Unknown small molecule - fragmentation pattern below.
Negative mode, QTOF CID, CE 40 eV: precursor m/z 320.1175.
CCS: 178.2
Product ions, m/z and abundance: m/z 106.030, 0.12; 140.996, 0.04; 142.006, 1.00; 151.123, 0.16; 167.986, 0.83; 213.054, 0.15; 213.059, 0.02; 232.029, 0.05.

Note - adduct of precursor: [M-H]-
exact_mass_neutral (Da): 321.1244
Give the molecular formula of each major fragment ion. 167.986 C7H3ClNO2-, 151.123 C9H15N2-, 142.006 C6H5ClNO-
Interpret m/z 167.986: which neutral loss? C9H16N2
Neutral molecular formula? C16H20ClN3O2
Degree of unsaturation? 8
Substructure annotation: amide; phenol; benzene ring; pyrazole; aryl chloride
Annotated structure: CCC(CC)n1ncc(C(=O)Nc2c(O)cccc2Cl)c1C
